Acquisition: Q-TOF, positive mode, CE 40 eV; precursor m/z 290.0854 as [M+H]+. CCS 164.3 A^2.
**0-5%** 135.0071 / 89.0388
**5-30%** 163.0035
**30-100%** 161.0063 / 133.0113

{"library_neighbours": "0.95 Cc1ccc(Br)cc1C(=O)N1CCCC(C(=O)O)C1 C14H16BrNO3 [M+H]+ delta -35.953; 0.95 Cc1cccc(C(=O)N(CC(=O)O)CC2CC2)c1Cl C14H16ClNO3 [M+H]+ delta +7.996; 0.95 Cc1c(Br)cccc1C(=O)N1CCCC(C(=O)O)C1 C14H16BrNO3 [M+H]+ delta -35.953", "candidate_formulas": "C15H15NO3S (+3.0 ppm), C12H13F2NO5 (+6.7 ppm), C10H15F4NO2S (+7.5 ppm); 37 CHNOPSFCl formulas within 10 ppm", "formula": "C15H15NO3S", "precursor_ion": "C15H16NO3S+", "fragments": "161.0063 C9H5OS+, 133.0113 C8H5S+", "smiles": "c1cc(C(=O)N2CCCC2C(=O)OC)cc2ccsc12"}
